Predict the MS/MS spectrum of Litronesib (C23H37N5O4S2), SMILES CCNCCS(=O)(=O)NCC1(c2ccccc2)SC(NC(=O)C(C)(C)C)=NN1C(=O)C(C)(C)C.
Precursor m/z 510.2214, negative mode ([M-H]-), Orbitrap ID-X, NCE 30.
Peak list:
mz,intensity,formula
125.072,22,C6H9N2O-
136.043,10,C4H10NO2S-
224.140,100,C11H18N3O2-
235.111,8,
285.073,4,C12H17N2O2S2-
510.221,3,C23H36N5O4S2-
